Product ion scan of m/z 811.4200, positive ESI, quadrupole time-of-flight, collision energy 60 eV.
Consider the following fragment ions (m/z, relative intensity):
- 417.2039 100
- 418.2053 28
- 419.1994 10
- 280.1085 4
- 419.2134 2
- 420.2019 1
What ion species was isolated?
[2M+Na]+
Formula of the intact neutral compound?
C18H30N6O2S
